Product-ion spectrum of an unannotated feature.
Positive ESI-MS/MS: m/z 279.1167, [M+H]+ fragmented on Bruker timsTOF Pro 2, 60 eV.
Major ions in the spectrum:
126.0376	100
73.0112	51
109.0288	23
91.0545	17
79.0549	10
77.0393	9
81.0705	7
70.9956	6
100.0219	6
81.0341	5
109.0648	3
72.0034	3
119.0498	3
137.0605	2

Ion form [M+H]+; neutral M computed as 279.1167 - 1.0073 = 278.1094.
With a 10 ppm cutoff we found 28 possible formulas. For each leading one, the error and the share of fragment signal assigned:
C14H18N2O2S +1.9 ppm, 100%
C11H19FN2O3S -2.2 ppm, 99%
C9H19ClN6S +5.0 ppm, 100%
C7H15FN8OS +7.4 ppm, 100%
Coverage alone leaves C14H18N2O2S and C9H19ClN6S tied. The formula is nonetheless C14H18N2O2S (+1.9 ppm, RDBE 7).
Observed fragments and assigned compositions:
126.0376 C6H8NS+, loss of C8H11NO2
100.0219 C4H6NS+, loss of C10H13NO2
91.0545 C7H7+, loss of C7H12N2O2S
81.0705 C6H9+, loss of C8H10N2O2S
79.0549 C6H7+, loss of C8H12N2O2S
77.0393 C6H5+, loss of C8H14N2O2S
Proposed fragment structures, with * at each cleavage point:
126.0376 *C(C)c1nc(C)cs1
100.0219 *c1nc(C)cs1
Everything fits Cc1csc(C(C)NC(=O)c2occc2C(C)C)n1, a C14H18N2O2S molecule.
